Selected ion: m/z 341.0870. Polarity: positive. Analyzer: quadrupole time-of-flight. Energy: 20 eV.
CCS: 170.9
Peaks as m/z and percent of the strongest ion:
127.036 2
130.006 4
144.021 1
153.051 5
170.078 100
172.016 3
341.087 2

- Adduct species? [M+H]+
- Elemental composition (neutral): C16H15ClF2N2O2
- Exercise: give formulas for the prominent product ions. 172.016 C7H7ClNO2+; 170.078 C9H10F2N+; 153.051 C9H7F2+; 130.006 C5H5ClNO+
- Structure, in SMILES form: Cc1noc(Cl)c1CCC(=O)NC1CC1c1c(F)cccc1F
